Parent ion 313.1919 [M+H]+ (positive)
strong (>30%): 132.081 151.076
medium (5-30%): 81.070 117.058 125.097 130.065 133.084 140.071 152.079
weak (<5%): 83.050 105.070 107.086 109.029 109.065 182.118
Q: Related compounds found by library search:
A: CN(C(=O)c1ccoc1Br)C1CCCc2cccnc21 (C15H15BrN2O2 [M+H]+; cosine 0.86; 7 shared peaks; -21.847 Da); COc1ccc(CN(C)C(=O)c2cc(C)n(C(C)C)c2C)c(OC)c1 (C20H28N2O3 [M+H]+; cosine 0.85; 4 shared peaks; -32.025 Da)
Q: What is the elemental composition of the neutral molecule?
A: C19H24N2O2
Q: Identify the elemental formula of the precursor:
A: C19H25N2O2+
Q: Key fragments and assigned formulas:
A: 151.076 C9H11O2+; 132.081 C9H10N+; 130.065 C9H8N+; 125.097 C8H13O+; 117.058 C8H7N+
Q: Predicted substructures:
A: amide; pyridine; furan
Q: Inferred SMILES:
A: CC(C)c1cc(C(=O)N(C)C2CCCc3cccnc32)c(C)o1
Q: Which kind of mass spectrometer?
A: Bruker timsTOF Pro 2
Q: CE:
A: 40 eV
Q: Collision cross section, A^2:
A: 180.3
